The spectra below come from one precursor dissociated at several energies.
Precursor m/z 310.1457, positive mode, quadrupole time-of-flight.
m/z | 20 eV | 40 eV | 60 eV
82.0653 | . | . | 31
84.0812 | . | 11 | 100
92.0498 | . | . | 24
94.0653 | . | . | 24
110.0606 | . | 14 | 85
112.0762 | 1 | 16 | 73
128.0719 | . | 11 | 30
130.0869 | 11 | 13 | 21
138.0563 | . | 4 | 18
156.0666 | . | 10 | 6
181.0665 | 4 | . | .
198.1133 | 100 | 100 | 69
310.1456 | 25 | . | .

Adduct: [M+H]+
Formula: C16H20FNO4
Smiles: O=C(O)C1CCN(C(=O)CCCOc2ccc(F)cc2)CC1
